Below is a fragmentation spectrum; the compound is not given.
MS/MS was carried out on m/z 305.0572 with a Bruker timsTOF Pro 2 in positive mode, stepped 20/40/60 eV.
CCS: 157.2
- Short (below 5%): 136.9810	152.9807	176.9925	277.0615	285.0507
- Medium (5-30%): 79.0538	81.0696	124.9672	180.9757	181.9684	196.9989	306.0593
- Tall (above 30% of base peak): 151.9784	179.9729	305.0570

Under [M+H-H2O]+, neutral M equals 305.0572 + 17.0033 = 322.0605 Da.
Formula: C12H13F3N2O3S, +1.8 ppm, RDBE 6 (one of 94 candidates at 10 ppm).
Sub-formulas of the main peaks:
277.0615 C11H12F3N2OS+, loss of carbon monoxide (CO)
196.9989 C5H4F3N2OS+, loss of C7H8O
179.9729 C5HF3NOS+, loss of C7H11NO
176.9925 C5H3F2N2OS+, loss of C7H9FO
151.9784 C4HF3NS+, loss of C8H11NO2
81.0696 C6H9+, loss of C6H3F3N2O2S
79.0538 C6H7+, loss of C6H5F3N2O2S
Substructure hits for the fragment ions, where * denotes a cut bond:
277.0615 *C1CCC(NC(=O)c2ncsc2C(F)(F)F)CC1
196.9989 *NC(=O)c1ncsc1C(F)(F)F
179.9729 *C(=O)c1ncsc1C(F)(F)F
151.9784 *c1ncsc1C(F)(F)F
Final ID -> C1CC(NC(=O)c2ncsc2C(F)(F)F)CCC1C(=O)O | C12H13F3N2O3S
